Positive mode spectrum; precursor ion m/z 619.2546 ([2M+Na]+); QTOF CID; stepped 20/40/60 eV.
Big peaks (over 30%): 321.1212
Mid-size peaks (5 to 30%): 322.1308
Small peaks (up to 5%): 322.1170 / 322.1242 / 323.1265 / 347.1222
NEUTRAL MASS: 298.1317
FORMULA: C17H18N2O3
FRAGMENTS: 321.1212 C17H18N2NaO3+
RDBE: 10
